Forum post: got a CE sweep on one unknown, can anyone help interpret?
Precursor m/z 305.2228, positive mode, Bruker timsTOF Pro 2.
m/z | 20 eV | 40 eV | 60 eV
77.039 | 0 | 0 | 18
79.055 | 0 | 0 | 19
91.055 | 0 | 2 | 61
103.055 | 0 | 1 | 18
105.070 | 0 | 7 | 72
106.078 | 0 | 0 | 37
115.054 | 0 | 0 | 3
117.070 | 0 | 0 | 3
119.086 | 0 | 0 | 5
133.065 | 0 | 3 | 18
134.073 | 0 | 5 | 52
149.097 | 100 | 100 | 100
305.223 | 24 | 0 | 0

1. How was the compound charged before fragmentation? [M+H]+
2. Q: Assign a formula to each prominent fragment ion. 149.097 C10H13O+; 134.073 C9H10O+; 133.065 C9H9O+; 106.078 C8H10+; 105.070 C8H9+; 103.055 C8H7+; 91.055 C7H7+; 79.055 C6H7+
3. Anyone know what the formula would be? C18H28N2O2
4. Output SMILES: CNC(=O)CC1CCN(Cc2cc(C)c(OC)c(C)c2)CC1
